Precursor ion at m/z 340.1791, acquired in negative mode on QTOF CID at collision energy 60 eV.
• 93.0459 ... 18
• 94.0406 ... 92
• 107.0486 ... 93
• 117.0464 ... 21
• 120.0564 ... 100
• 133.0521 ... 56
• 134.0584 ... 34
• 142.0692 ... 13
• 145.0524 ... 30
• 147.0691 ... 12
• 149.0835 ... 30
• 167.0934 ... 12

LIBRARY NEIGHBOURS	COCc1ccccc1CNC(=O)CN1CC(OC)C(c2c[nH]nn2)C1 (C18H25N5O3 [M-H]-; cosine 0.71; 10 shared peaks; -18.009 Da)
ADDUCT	[M-H]-
NEUTRAL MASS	341.1852
FORMULA	C18H23N5O2
FRAGMENTS	133.0521 C6H5N4-, 120.0564 C6H6N3-, 94.0406 C4H4N3-
SMILES	COC1CN(CC(=O)N2CCc3ccccc3C2)CC1c1c[nH]nn1
